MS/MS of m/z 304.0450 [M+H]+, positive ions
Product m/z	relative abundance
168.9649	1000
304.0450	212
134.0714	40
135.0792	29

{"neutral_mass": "303.0371", "formula": "C14H14BrN3", "groups": "benzene ring; pyrimidine; aryl bromide", "smiles": "Brc1cccc(CNc2ccnc(C3CC3)n2)c1", "instrument": "Orbitrap ID-X", "collision_energy": "NCE 45%"}
